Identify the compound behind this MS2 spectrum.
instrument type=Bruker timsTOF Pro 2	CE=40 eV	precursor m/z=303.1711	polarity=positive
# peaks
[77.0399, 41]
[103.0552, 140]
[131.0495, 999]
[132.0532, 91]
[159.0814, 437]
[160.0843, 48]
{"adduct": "[M+H]+", "formula": "C17H22N2O3", "smiles": "O=C(c1ccc(C2CCC2)cc1)N1CCOC(C(=O)NC)C1"}
